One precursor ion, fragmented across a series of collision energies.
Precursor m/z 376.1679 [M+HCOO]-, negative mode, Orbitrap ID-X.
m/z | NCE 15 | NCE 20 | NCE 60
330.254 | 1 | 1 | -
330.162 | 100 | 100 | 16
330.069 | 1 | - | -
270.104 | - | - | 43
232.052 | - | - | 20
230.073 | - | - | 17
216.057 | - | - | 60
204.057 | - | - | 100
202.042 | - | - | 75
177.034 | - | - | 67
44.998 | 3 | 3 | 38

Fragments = 330.162 C18H21FN3O2-
Formula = C18H22FN3O2
Smiles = COc1ccc2c(NC3CCOC4(CCCC4)C3)ncnc2c1F
Name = 8-fluoro-7-methoxy-N-{6-oxaspiro[4.5]decan-9-yl}quinazolin-4-amine
